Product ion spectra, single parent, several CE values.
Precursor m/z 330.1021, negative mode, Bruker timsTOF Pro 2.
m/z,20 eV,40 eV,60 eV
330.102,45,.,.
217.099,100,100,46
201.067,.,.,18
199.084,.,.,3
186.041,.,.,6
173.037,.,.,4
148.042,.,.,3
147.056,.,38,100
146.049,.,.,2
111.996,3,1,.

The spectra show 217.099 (C12H13N2O2-) as the strongest signal at low energy, with 147.056 (C8H7N2O-) taking its place at high energy.
1. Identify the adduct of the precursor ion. [M-H]-
2. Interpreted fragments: 217.099 C12H13N2O2-, 201.067 C11H9N2O2-, 147.056 C8H7N2O-
3. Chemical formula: C17H18ClN3O2
4. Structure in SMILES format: Cc1ccc(NC(=O)C(C)C)cc1NC(=O)c1ccncc1Cl
5. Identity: 3-chloro-N-[2-methyl-5-(2-methylpropanamido)phenyl]pyridine-4-carboxamide
